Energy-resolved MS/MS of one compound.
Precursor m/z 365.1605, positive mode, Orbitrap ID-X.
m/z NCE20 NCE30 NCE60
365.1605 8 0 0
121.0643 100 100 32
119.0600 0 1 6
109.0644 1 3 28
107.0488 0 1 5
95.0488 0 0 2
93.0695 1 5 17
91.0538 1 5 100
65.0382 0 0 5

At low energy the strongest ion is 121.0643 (C8H9O+), but at high energy 91.0538 (C7H7+) outgrows it.
adduct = [M+H]+
fragments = 121.0643 C8H9O+, 109.0644 C7H9O+, 93.0695 C7H9+, 91.0538 C7H7+
formula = C20H20N4O3
smiles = c1ccc(OC)c(Cn2cnc3cc(C(=O)N4CCNC(=O)C4)ccc32)c1
